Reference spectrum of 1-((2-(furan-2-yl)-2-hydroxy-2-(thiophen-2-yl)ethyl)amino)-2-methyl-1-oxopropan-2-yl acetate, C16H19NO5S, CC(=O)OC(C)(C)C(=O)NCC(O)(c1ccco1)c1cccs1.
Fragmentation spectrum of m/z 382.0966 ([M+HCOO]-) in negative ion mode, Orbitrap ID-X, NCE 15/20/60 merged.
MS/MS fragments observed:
44.9978 75
59.0134 23
103.0394 18
124.0404 33
151.0070 100
192.0656 20
210.0764 39
223.0099 41
252.0866 53
294.0794 59
336.0901 92
346.0411 98
